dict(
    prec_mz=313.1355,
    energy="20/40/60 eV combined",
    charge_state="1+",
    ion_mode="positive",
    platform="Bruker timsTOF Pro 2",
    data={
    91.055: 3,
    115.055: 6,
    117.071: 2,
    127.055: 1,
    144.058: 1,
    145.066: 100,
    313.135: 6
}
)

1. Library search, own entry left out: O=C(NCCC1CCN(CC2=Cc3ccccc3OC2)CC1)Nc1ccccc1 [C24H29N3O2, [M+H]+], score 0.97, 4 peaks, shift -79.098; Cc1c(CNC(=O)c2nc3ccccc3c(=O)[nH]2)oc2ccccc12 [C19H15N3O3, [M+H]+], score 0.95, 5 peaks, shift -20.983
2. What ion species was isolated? [M+H]+
3. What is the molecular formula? C18H17FN2O2
4. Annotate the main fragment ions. 115.055 C9H7+
5. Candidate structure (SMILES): CC12CC(NC(=O)N1Cc1ccccc1F)c1ccccc1O2
